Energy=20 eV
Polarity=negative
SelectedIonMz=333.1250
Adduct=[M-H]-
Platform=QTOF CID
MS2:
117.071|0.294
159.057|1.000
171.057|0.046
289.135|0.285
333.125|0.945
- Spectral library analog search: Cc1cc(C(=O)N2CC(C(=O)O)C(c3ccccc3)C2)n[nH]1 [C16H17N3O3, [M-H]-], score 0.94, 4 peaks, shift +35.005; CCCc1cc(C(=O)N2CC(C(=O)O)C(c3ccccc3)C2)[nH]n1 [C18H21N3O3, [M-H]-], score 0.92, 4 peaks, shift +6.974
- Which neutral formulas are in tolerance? C20H18N2O3 (+1.6 ppm), C17H22ClF3O (+3.4 ppm), C15H27ClN2S2 (+5.6 ppm), C9H20F2N4O7 (+6.8 ppm); 63 CHNOPSFCl formulas within 10 ppm
- Elemental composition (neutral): C20H18N2O3
- Assign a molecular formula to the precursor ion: C20H17N2O3-
- What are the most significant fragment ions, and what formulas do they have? 289.135 C19H17N2O-; 171.057 C10H7N2O-; 159.057 C9H7N2O-; 117.071 C9H9-
- Translate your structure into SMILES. N#CCc1cccc(C(=O)N2CC(C(=O)O)C(c3ccccc3)C2)c1
